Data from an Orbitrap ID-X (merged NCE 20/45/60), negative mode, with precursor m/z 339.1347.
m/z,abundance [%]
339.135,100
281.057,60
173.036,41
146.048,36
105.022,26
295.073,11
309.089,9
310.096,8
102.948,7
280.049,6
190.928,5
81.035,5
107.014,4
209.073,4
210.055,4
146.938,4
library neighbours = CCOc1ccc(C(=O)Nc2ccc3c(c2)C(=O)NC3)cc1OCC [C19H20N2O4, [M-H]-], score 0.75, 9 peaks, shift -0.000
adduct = [M-H]-
neutral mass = 340.1423
candidate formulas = C19H20N2O4 (-1.0 ppm), C14H21ClN6O2 (+1.5 ppm), C19H26ClFS (-2.4 ppm), C14H20F4N2O3 (+2.9 ppm), C12H25FN4O2S2 (+4.9 ppm); 31 CHNOPSFCl formulas within 5 ppm
formula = C19H20N2O4
fragments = 281.057 C15H9N2O4-, 173.036 C9H5N2O2-, 146.048 C8H6N2O-
smiles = CCOc1ccc(C(=O)Nc2ccc3c(c2)CC(=O)N3)cc1OCC
